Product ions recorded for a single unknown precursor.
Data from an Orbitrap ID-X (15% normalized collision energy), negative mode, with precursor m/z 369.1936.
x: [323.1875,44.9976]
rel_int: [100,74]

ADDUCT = [M+HCOO]-
FORMULA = C19H24N4O
SMILES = Cc1ccc(NC(=O)N2C3CCC2CC(n2cccn2)C3)cc1C
